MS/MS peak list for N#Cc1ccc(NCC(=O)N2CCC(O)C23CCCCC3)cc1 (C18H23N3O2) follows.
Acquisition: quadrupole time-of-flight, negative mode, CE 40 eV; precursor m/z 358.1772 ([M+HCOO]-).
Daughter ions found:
strong (>30%): 102.0340 [C7H4N-] 131.0619 [C8H7N2-] 157.0405 [C9H5N2O-] 174.0670 [C9H8N3O-] 256.1448 [C15H18N3O-] 284.1401 [C16H18N3O2-] 312.1710 [C18H22N3O2-]
medium (5-30%): 117.0460 [C7H5N2-] 152.1083 [C9H14NO-] 154.1244 [C9H16NO-] 294.1629 [C18H20N3O-]
weak (<5%): 104.0503 [C7H6N-] 129.0448 [C8H5N2-] 214.0989 [C12H12N3O-]
Ion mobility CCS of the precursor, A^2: 186.2
